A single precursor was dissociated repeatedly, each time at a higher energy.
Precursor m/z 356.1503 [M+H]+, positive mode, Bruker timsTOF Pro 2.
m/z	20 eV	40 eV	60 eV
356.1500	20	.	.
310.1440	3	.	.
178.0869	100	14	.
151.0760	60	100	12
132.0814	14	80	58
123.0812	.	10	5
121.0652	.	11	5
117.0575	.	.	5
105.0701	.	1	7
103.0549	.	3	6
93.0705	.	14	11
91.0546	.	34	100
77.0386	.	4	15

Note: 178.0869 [C10H12NO2+] is the top peak at low CE, replaced by 91.0546 [C7H7+] once the energy is high.
1. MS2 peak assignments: 178.0869 C10H12NO2+; 151.0760 C9H11O2+; 132.0814 C9H10N+; 123.0812 C8H11O+; 121.0652 C8H9O+; 93.0705 C7H9+; 91.0546 C7H7+; 77.0386 C6H5+
2. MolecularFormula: C20H21NO5
3. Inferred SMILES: COc1cccc(OC)c1CC(=O)N1CCc2ccccc2C1C(=O)O
4. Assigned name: 2-[2-(2,6-dimethoxyphenyl)acetyl]-1,2,3,4-tetrahydroisoquinoline-1-carboxylic acid
